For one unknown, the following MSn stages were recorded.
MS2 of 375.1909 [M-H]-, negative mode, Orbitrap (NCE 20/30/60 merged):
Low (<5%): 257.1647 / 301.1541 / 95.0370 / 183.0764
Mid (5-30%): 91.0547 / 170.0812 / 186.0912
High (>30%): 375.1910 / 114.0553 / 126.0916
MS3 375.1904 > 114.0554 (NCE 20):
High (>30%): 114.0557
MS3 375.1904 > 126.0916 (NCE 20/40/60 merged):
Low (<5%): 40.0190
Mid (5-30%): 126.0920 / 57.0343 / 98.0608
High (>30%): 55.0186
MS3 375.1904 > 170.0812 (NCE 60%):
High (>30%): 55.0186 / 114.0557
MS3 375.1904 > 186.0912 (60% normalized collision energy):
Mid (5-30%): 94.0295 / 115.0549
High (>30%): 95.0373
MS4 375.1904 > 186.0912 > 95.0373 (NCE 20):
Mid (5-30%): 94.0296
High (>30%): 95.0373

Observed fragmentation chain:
C20H27N2O5- -(C15H19NO3)-> C5H8NO2-
C20H27N2O5- -(C13H15NO4)-> C7H12NO-
C20H27N2O5- -(C12H15NO2)-> C8H12NO3-
C20H27N2O5- -(C8H15NO4)-> C12H12NO- -(C7H7)-> C5H5NO-
Write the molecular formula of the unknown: C20H28N2O5. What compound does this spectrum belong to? enalapril. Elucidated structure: CCOC(=O)C(CCc1ccccc1)NC(C)C(=O)N1CCCC1C(=O)O.
